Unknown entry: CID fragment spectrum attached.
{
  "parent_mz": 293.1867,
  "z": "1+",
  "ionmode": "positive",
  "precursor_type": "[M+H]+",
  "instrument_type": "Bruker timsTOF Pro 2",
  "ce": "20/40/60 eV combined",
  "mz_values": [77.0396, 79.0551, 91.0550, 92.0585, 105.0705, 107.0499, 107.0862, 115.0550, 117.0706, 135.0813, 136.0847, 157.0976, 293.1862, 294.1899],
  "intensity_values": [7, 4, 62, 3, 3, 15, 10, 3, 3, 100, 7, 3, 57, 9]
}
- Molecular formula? C16H24N2O3
- Give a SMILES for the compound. O=C(O)CN1CCN(Cc2ccccc2OCC)CC1C
